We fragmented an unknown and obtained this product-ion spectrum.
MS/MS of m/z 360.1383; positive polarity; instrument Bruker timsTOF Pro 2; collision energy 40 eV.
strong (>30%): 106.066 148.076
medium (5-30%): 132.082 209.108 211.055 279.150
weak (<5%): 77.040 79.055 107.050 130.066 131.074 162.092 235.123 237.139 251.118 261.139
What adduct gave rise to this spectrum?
[M+H]+
Q: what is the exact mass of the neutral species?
359.1304
Anyone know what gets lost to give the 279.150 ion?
H3NO2S
Elemental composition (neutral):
C18H21N3O3S
DBE:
10
Can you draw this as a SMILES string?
CC(=O)Nc1cccc(CN2CCCc3ccc(S(N)(=O)=O)cc32)c1
